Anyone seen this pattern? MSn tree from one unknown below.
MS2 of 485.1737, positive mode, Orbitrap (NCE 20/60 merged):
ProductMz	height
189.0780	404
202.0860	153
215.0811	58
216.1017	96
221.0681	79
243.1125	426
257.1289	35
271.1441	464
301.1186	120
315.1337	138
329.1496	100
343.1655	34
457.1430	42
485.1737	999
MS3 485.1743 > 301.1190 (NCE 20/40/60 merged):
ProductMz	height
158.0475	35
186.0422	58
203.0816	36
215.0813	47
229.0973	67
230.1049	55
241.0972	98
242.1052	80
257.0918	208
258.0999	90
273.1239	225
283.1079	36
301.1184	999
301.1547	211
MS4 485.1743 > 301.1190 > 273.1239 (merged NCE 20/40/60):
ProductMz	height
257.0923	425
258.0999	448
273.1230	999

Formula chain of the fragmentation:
C25H29N2O6S+ -(C9H12O2S)-> C16H17N2O4+ -(CO)-> C15H17N2O3+
adduct	[M+H]+
formula	C25H28N2O6S
smiles	CCOC(=O)C1CCCN(c2c(S(=O)(=O)c3ccccc3)cnc3cc(OC)c(OC)cc23)C1
